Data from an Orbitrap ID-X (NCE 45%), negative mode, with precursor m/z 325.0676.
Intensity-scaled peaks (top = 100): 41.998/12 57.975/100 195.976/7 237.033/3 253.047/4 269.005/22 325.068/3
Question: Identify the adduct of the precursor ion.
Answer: [M-H]-
Question: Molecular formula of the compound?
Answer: C14H18N2O3S2
Question: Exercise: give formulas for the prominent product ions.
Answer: 269.005 C10H9N2O3S2-, 195.976 C7H4N2OS2-, 41.998 CNO-
Question: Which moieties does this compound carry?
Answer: ester; thioether; thiophene; pyrimidine
Question: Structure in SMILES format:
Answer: CCCCSc1nc2sc(C(=O)OCC)c(C)c2c(=O)[nH]1
Question: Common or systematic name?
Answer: ethyl 2-(butylsulfanyl)-5-methyl-4-oxo-3,4-dihydrothieno[2,3-d]pyrimidine-6-carboxylate
